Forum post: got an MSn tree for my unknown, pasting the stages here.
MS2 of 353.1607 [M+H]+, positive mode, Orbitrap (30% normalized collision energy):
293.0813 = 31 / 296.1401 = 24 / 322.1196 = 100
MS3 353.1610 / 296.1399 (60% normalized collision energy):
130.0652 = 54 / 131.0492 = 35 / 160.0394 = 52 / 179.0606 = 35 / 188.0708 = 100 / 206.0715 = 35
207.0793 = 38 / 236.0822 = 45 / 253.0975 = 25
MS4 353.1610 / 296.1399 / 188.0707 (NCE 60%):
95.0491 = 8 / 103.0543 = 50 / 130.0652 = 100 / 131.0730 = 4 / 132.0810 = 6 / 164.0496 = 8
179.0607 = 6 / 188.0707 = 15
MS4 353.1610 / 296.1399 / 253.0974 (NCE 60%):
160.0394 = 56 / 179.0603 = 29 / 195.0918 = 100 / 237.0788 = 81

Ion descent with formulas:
C19H21N4O3+, minus C2H3NO gives C17H18N3O2+, minus C6H8N2 gives C11H10NO2+
C19H21N4O3+, minus C2H3NO gives C17H18N3O2+, minus C2H5N gives C15H13N2O2+
Anyone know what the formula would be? C19H20N4O3
What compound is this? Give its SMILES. CNC(=O)N1N=C(c2ccc(N)cc2)c2cc3c(cc2CC1C)OCO3
